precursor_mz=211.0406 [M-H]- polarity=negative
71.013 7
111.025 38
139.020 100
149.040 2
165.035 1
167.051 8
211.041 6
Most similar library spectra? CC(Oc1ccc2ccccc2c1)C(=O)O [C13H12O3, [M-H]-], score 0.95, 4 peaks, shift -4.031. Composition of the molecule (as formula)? C10H9FO4. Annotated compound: 6-Fluoro-4-hydroxy-3,4-dihydro-2H-1-benzopyran-2-carboxylic acid. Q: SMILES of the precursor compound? C(=O)(O)C1CC(O)c2cc(F)ccc2O1. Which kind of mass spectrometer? Orbitrap ID-X. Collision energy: NCE 30%.
